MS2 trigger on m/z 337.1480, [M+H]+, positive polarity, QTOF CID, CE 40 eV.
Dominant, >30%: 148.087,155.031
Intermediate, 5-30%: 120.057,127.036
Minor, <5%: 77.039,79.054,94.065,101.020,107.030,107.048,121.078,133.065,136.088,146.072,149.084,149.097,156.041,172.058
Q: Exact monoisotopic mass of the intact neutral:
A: 336.1398
Q: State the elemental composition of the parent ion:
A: C16H19F2N4O2+
Q: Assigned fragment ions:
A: 172.058 C8H8F2NO+; 155.031 C8H5F2O+; 148.087 C8H10N3+; 127.036 C7H5F2+; 94.065 C6H8N+
Q: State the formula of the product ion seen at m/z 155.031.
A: C8H5F2O+
Q: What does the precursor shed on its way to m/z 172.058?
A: C8H11N3O
Q: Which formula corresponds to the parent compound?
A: C16H18F2N4O2
Q: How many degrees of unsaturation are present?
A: 9
Q: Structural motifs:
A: amide, alcohol, benzene ring, aryl fluoride
Q: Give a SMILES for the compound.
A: c1(F)c(C)ccc(F)c1C(=O)NCC1CC(c2nnc[nH]2)CC1O
